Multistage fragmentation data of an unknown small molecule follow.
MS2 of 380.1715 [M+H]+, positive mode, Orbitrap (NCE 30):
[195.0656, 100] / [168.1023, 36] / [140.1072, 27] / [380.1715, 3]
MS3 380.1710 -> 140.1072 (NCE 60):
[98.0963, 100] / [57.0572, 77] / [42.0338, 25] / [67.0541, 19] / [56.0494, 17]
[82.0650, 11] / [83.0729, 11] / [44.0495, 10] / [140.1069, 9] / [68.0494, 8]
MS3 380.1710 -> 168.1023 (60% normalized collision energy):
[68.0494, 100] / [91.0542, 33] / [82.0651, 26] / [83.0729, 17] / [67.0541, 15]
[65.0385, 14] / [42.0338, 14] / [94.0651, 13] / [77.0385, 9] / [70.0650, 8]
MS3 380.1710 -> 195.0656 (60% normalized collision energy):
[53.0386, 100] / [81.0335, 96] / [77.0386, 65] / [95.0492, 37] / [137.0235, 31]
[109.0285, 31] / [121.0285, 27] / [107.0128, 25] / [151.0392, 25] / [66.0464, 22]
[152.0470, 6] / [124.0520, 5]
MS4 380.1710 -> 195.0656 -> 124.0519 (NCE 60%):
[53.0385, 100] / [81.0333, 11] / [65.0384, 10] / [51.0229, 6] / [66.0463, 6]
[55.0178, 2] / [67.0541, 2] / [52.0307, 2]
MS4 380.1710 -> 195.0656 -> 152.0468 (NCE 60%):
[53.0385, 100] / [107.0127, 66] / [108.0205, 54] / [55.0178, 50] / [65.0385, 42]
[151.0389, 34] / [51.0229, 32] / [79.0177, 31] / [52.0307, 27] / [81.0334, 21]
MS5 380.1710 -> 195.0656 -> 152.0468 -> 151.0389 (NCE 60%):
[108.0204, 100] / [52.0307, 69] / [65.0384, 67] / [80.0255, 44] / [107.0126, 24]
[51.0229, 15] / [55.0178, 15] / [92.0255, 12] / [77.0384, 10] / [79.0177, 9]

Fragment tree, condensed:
C19H26NO7+ -(C11H12O6)-> C8H14NO+
C19H26NO7+ -(C10H12O5)-> C9H14NO2+
C19H26NO7+ -(C9H15NO3)-> C10H11O4+ -(C3H3O2)-> C7H8O2+
C19H26NO7+ -(C9H15NO3)-> C10H11O4+ -(C2H3O)-> C8H8O3+ -(H)-> C8H7O3+
formula: C19H25NO7
smiles: COc1cc(C(=O)OC2(C(=O)O)CC3CCC(C2)N3C)cc(OC)c1OC
